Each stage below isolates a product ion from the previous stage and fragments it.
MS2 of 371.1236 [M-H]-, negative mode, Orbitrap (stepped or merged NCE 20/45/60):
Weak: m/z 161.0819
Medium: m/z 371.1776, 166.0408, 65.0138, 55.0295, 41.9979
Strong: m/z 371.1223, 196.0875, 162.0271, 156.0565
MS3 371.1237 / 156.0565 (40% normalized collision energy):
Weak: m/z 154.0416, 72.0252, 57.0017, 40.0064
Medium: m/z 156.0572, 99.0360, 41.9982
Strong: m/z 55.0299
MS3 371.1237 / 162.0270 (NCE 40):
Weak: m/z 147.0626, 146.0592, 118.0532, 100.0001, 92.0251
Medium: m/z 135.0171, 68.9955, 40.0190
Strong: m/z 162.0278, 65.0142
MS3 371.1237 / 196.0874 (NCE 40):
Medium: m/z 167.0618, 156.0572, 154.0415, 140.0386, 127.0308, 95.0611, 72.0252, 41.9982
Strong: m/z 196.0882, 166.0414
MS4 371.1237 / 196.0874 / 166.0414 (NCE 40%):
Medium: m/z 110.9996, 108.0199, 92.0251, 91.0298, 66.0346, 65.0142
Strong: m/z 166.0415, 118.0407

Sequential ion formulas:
C15H15F4N6O-, minus C6H9F4N3O gives C9H6N3-
What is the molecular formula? C15H16F4N6O
Resolved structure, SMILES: Cc1nc(N(C)CC2CN(c3cc(C(F)(F)F)ncn3)C2)[nH]c(=O)c1F
